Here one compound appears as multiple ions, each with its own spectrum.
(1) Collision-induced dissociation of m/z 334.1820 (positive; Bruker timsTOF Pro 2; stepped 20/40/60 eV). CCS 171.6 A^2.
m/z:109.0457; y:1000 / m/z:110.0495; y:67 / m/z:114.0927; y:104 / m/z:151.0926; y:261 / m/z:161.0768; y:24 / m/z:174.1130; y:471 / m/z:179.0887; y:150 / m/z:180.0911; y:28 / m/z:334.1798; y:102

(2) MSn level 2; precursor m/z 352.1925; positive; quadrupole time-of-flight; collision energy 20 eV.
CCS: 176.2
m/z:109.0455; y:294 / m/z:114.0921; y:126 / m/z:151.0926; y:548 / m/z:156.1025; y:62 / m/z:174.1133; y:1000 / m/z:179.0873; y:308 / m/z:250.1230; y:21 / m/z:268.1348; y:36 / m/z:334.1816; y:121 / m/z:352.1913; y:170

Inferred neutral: 351.1853 from 334.1820 as [M+H-H2O]+, 351.1852 from 352.1925 as [M+H]+
Identify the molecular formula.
C19H26FNO4
Major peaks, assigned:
from the [M+H]+ precursor, 179.0873 C11H12FO+, 174.1133 C8H16NO3+, 151.0926 C10H12F+, 114.0921 C6H12NO+, 109.0455 C7H6F+
SMILES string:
OC(=O)CCN(C(=O)C(C)CCc1ccccc1F)C1CCOCC1
